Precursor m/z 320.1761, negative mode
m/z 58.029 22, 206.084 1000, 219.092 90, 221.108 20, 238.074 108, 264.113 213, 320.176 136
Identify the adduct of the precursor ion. [M-H]-
Candidate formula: C20H23N3O
Which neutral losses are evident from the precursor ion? C4H8 (butene) to 264.113
Give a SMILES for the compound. [nH]1c(-c2ccccc2)nc2ccc(CCC(=O)NC(C)(C)C)cc12
MS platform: Orbitrap ID-X
Collision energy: NCE 60%
